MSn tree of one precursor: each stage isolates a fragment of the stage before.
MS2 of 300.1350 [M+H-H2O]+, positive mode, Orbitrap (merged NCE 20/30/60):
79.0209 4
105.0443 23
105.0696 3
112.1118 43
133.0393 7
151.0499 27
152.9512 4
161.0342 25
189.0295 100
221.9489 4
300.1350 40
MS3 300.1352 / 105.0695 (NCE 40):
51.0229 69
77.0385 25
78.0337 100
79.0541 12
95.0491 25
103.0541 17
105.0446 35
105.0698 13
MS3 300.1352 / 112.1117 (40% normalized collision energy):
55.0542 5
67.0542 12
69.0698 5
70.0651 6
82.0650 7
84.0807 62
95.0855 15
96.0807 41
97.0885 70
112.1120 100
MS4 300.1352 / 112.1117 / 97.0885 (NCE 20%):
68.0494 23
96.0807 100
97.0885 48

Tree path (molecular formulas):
C16H18N3O3+, minus C9H4N2O3 gives C7H14N+, minus CH3 gives C6H11N+
1. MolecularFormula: C16H19N3O4
2. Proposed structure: CC(C)(O)C1CCCN1C(=O)c1ccc2[nH]c(=O)c(=O)[nH]c2c1
